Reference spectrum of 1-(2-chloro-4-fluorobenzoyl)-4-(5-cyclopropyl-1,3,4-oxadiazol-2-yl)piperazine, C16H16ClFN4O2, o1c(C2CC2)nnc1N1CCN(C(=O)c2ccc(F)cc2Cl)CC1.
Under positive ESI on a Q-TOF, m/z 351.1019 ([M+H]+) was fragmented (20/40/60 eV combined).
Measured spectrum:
**>30%** 156.9865 [C7H3ClFO+] 351.1024 [C16H17ClFN4O2+]
**5-30%** 128.9911 [C6H3ClF+] 283.0767 [C12H13ClFN4O+]
**<5%** 108.9848 192.1141
CCS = 182.8
